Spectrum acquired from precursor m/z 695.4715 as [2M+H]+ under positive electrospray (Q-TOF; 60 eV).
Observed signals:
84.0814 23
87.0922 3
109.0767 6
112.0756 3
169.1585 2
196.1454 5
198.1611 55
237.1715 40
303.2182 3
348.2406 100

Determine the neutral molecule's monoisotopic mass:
347.2321
Which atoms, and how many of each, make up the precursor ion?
C36H59N10O4+
What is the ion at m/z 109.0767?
C6H9N2+
Formula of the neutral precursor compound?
C18H29N5O2
Determine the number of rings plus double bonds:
7
What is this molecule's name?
3-{4-[3-(3,5-dimethyl-1H-pyrazol-4-yl)propanoyl]piperazin-1-yl}azepan-2-one
Q: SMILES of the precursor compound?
Cc1n[nH]c(C)c1CCC(=O)N1CCN(C2CCCCNC2=O)CC1
